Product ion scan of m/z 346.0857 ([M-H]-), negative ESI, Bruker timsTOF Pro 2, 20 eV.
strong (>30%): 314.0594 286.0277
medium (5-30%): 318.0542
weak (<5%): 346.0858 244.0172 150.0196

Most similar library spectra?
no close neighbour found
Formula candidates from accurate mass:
C18H18ClNO4 (+1.6 ppm), C15H20F2NO2PS (+2.7 ppm), C11H20F3N3O2S2 (-5.6 ppm), C10H23Cl2N5O2S (-5.7 ppm), C11H12F3N7O3 (-6.9 ppm); 85 CHNOPSFCl formulas within 10 ppm
State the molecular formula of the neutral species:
C18H18ClNO4
Peak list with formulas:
318.0542 C16H13ClNO4-; 314.0594 C17H13ClNO3-; 286.0277 C15H9ClNO3-
Equivalents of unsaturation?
10
Resolved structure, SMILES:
COC(=O)Cc1occc1C(=O)NC1(c2ccc(Cl)cc2)CCC1
